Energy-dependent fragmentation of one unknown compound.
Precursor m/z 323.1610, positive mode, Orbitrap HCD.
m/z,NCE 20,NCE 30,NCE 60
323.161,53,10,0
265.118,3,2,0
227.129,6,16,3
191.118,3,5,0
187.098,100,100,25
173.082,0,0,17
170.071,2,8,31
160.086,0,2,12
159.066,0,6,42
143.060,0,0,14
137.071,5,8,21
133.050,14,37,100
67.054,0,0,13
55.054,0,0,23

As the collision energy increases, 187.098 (C10H11N4+) gives way to 133.050 (C6H5N4+) as the dominant ion.
- Ion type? [M+H]+
- Composition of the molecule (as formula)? C17H18N6O
- Canonical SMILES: N#Cc1nccnc1N1CCC(COc2ccc(C3CC3)nn2)C1
